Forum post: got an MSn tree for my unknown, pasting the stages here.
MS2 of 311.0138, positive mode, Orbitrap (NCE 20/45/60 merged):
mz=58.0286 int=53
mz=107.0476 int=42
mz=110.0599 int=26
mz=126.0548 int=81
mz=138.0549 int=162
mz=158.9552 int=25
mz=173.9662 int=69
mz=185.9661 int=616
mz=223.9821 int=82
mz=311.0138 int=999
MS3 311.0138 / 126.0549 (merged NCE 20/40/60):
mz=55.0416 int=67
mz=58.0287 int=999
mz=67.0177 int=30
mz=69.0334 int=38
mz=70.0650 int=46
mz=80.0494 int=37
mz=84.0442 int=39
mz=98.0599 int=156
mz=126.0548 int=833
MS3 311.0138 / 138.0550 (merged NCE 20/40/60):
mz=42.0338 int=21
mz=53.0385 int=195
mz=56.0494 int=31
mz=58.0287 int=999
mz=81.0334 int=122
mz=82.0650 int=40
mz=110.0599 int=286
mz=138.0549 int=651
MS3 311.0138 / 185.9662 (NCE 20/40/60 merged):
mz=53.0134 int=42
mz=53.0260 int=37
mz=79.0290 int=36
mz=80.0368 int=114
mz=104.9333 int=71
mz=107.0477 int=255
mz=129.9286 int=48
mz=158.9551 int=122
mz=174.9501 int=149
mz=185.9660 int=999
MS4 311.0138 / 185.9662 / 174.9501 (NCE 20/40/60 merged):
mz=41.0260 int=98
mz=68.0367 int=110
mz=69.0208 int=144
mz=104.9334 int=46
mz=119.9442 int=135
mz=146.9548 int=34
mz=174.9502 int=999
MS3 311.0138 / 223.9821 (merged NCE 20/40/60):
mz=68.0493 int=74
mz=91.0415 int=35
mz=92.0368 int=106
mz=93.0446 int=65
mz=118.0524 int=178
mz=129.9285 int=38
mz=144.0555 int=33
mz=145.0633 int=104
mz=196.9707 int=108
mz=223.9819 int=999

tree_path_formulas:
C11H12BrN4O2+, minus C5H4BrN3 gives C6H8NO2+
C11H12BrN4O2+, minus C4H4BrN3 gives C7H8NO2+
C11H12BrN4O2+, minus C6H7NO2 gives C5H5BrN3+
C11H12BrN4O2+, minus C3H5NO2 gives C8H7BrN3+
Q: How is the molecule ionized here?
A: [M+H]+
Q: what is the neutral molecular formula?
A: C11H11BrN4O2
Q: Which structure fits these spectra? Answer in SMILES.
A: c1(N2CC3C(=O)N(C)C(=O)C3C2)ncc(Br)cn1
